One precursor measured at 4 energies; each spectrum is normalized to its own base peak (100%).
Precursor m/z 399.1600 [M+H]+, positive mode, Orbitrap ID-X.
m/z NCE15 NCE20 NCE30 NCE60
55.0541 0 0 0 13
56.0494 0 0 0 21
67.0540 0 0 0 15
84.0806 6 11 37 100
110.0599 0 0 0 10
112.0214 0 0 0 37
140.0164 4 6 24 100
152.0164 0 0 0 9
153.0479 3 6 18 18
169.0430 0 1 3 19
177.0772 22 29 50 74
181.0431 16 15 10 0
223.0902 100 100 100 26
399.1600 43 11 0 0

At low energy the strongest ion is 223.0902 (C11H15N2OS+), but at high energy 84.0806 (C5H10N+) outgrows it.
FORMULA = C19H22N6O2S
SMILES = c1(-c2cnc(OC3CCN(C(=O)Cc4cnc(C)s4)CC3)nc2)cnn(C)c1
